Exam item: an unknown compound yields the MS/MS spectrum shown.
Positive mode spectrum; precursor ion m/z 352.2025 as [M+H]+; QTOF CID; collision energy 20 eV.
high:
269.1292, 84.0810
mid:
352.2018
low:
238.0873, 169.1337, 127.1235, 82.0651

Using [M+H]+, the arithmetic 352.2025 - 1.0073 gives 351.1952 Da for M.
34 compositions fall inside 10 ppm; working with C21H25N3O2 (+1.6 ppm; RDBE 11).
Fragments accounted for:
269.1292 C16H17N2O2+, loss of C5H9N
84.0810 C5H10N+, loss of C16H16N2O2; tetrahydropyridinium (piperidine type)
Cleavage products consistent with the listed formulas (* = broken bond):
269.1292 *N(C)Cc1cc(-c2c(OC)ccc3ccccc23)no1
84.0810 *C1CCNCC1
All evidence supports C21H25N3O2 with the connectivity COc1ccc2ccccc2c1-c1cc(CN(C)C2CCNCC2)on1.
